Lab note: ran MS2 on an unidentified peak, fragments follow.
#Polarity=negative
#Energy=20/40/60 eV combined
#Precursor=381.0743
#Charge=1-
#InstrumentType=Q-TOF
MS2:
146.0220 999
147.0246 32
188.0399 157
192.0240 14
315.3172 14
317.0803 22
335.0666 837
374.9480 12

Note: [M+HCOO]- assumed; M = 381.0743 - 44.9982 = 336.0761 Da.
With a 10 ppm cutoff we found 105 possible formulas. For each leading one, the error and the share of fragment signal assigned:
C19H8N6O +0.4 ppm, 99%
C16H17O6P -0.5 ppm, 99%
C13H15F3N2O3S +1.6 ppm, 99%
Tie-break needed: C13H15F3N2O3S = C19H8N6O on fragment coverage. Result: C13H15F3N2O3S (+1.6 ppm, RDBE 6).
Product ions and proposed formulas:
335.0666 C13H14F3N2O3S-, loss of formic acid from the adduct (CH2O2)
146.0220 C6H3F3N-, loss of C8H13NO5S
We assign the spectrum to 6-methyl-4-[3-(trifluoromethyl)pyridine-4-carbonyl]-1lambda6,4-thiazepane-1,1-dione, formula C13H15F3N2O3S, SMILES CC1CN(C(=O)c2ccncc2C(F)(F)F)CCS(=O)(=O)C1.
